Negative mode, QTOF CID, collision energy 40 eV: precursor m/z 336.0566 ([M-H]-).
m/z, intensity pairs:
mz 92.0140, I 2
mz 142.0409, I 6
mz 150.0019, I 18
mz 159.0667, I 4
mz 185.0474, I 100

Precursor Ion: C16H10N5O2S-
Formula: C16H11N5O2S
Smiles: O=C(Nc1cccc(-c2nnc[nH]2)c1)c1csc(-c2ccoc2)n1
